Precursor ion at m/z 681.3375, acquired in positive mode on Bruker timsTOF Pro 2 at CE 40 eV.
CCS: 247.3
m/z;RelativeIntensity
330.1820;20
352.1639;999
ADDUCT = [2M+Na]+
NEUTRAL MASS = 329.1739
FORMULA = C18H23N3O3
